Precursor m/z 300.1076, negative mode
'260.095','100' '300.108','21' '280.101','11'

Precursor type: [M-H]-. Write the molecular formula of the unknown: C12H14F3N5O. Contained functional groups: amide; pyrazole; trifluoromethyl. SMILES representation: Cc1nn(C)c(C)c1-c1cc(C(=O)NCC(F)(F)F)[nH]n1. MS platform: Orbitrap ID-X. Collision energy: NCE 20.
